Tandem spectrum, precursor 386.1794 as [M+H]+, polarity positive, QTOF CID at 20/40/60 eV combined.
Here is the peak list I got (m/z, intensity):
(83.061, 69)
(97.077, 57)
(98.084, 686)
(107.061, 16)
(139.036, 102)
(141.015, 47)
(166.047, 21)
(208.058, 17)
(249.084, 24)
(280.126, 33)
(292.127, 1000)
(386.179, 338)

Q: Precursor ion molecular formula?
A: C20H22F2N5O+
Q: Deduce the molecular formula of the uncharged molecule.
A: C20H21F2N5O
Q: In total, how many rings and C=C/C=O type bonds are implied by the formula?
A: 12
Q: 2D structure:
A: o1cc(CN2CCN(CCc3cnccn3)CC2)nc1-c1ccc(F)c(F)c1
